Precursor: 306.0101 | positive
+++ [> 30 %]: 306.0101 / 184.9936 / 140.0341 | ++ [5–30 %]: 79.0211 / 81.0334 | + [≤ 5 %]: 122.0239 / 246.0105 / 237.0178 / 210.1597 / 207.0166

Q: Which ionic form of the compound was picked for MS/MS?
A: [M+H]+
Q: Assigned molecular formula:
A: C13H8ClN3O2S
Q: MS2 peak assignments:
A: 184.9936 C7H6ClN2S+; 122.0239 C6H4NO2+
Q: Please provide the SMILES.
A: O=C(Nc1nc2c(Cl)cccc2s1)c1ccc[nH]c1=O
Q: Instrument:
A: Orbitrap ID-X
Q: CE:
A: NCE 20
